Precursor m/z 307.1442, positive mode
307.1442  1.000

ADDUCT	[M+H]+
FORMULA	C19H18N2O2
PRECURSOR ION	C19H19N2O2+
SMILES	CCc1ccccc1NC(=O)c1ccnc2ccc(OC)cc12
INSTRUMENT	Orbitrap ID-X
COLLISION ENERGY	20% (normalized)
